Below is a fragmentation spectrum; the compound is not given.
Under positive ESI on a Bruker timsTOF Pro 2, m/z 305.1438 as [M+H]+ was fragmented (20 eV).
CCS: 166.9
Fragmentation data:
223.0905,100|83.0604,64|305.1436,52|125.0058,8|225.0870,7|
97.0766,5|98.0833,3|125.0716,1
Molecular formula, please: C15H20N4OS
Structure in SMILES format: Cc1ccsc1C(=O)N1CCN(C)C(c2nccn2C)C1
